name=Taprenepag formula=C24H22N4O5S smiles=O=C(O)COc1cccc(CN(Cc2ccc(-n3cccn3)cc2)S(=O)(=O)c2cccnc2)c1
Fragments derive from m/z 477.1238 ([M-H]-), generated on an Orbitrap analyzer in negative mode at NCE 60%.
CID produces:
63.9619 (4%) [O2S-] 64.9697 (33%) [HO2S-] 107.0497 (4%) [C7H7O-] 141.9963 (35%) [C5H4NO2S-] 143.0609 (7%) 249.1136 (2%) 313.0752 (100%) [C15H13N4O2S-]
